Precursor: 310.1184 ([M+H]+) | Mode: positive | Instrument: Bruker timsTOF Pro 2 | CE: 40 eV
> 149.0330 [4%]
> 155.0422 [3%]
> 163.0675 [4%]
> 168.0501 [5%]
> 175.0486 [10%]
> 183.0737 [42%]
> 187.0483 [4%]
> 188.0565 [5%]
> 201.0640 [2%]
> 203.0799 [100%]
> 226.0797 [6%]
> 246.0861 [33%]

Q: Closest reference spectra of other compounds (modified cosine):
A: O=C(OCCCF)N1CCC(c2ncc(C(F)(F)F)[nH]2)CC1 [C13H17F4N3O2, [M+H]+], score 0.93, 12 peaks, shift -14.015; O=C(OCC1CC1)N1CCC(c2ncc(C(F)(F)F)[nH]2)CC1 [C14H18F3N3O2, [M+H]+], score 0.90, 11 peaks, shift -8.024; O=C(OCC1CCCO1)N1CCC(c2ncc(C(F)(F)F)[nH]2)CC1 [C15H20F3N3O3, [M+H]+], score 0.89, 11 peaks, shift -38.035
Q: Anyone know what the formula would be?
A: C12H15F4N3O2
Q: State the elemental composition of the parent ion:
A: C12H16F4N3O2+
Q: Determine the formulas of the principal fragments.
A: 187.0483 C8H6F3N2+
Q: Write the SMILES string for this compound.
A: O=C(OCCF)N1CCC(c2ncc(C(F)(F)F)[nH]2)CC1
